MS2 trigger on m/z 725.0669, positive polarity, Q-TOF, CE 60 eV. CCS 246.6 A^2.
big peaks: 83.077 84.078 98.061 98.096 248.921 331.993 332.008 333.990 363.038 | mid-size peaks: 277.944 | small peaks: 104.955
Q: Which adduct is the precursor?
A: [2M+H]+
Q: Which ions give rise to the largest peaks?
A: 248.921 C7H6BrO3S+, 98.096 C6H12N+
Q: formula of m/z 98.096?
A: C6H12N+
Q: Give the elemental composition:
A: C13H19BrN2O3S
Q: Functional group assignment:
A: methoxy; secondary amine; sulfonamide; benzene ring; piperidine; aryl bromide
Q: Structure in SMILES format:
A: CNC1CCCN(S(=O)(=O)c2cc(Br)ccc2OC)C1
